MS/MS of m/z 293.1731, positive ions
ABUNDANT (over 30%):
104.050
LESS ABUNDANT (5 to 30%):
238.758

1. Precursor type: [M+H]+
2. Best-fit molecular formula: C13H20N6O2
3. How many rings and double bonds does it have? 7
4. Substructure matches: methoxy; tertiary amine; pyrrolidine
5. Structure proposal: C(C)c1nc(CN2CC(OC)CC2c2nc(C)n[nH]2)no1
6. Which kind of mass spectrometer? Bruker timsTOF Pro 2
7. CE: 60 eV
